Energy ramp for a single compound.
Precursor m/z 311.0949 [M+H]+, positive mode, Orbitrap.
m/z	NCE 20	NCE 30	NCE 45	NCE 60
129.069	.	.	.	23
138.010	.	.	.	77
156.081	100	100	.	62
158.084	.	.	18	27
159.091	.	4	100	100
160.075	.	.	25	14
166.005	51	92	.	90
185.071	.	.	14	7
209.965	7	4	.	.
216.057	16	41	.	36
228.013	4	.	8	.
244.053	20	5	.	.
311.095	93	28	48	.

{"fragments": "244.053 C14H11ClNO+; 216.057 C13H11ClN+; 166.005 C8H5ClNO+; 156.081 C11H10N+; 138.010 C7H5ClN+", "formula": "C18H15ClN2O", "smiles": "O=C(Nc1ccccc1Cl)C(c1ccccc1)n1cccc1"}
